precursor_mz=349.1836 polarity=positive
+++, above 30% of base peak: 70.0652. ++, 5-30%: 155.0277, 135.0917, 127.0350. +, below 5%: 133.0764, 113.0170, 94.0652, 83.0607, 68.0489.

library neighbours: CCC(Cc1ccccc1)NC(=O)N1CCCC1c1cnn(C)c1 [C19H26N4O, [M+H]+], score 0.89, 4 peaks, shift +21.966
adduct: [M+H]+
neutral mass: 348.1762
formula: C18H22F2N4O
fragments: 135.0917 C8H11N2+, 127.0350 C7H5F2+, 70.0652 C4H8N+
groups: urea, benzene ring, pyrrolidine, pyrazole, aryl fluoride
smiles: CC(CNC(=O)N1CCCC1c1cnn(C)c1)c1ccc(F)cc1F
name: N-[2-(2,4-difluorophenyl)propyl]-2-(1-methyl-1H-pyrazol-4-yl)pyrrolidine-1-carboxamide
instrument: Bruker timsTOF Pro 2
collision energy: 40 eV
ccs: 176.8
